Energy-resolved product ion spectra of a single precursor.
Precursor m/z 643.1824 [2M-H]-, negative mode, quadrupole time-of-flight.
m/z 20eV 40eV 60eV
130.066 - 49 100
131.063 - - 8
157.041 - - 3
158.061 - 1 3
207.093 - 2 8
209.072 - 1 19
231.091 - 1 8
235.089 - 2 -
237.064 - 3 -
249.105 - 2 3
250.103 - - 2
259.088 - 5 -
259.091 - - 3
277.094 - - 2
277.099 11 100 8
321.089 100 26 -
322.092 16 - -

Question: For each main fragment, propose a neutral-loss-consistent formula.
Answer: 321.089 C18H13N2O4-; 277.099 C17H13N2O2-; 209.072 C13H9N2O-
Question: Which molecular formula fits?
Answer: C18H14N2O4
Question: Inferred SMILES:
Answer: O=C(O)c1coc(C(=O)Nc2ccccc2Nc2ccccc2)c1
